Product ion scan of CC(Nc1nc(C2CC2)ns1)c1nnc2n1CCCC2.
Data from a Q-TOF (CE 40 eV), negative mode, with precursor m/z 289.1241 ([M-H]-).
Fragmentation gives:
m/z 190.1097 intensité 1.00
m/z 166.0442 intensité 0.03
m/z 122.0719 intensité 0.54
m/z 95.0611 intensité 0.03
m/z 67.0308 intensité 0.27
Ion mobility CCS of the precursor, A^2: 172.1
